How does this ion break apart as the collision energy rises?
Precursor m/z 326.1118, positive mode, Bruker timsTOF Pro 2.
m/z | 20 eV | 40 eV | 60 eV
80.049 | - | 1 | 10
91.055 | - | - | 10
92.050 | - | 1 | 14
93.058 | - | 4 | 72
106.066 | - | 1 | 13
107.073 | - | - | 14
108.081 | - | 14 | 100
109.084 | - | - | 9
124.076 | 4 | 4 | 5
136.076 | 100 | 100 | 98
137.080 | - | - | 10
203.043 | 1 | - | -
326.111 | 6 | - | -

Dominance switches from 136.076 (C8H10NO+) to 108.081 (C7H10N+) across the collision energy range.
Question: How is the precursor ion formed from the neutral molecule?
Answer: [M+H]+
Question: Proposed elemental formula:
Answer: C15H14F3N3O2
Question: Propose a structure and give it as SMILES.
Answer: Cc1cc(C)c(CNC(=O)c2ccc(C(F)(F)F)cn2)c(=O)[nH]1
